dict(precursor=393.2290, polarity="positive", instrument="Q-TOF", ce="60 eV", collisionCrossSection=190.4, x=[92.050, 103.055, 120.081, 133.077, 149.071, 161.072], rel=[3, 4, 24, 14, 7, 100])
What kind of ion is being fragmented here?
[M+H]+
Neutral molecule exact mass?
392.2212
Precursor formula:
C23H29N4O2+
Propose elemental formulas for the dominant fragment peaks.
161.072 C9H9N2O+, 133.077 C8H9N2+, 120.081 C8H10N+
Fragment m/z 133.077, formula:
C8H9N2+
Interpret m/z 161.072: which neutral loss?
C14H20N2O
What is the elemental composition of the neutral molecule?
C23H28N4O2
Count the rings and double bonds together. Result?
12
Detected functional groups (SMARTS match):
amide; tertiary amine; benzene ring; pyrrolidine; imidazole
Structure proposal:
Cn1c(=O)n(CCC(=O)NCC(c2ccccc2)N2CCCC2)c2ccccc21
